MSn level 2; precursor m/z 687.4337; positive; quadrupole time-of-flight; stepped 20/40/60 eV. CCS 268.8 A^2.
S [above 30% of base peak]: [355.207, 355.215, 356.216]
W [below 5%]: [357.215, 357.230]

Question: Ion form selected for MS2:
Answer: [2M+Na]+
Question: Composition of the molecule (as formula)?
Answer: C18H28N4O2
Question: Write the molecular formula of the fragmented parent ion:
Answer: C36H56N8NaO4+
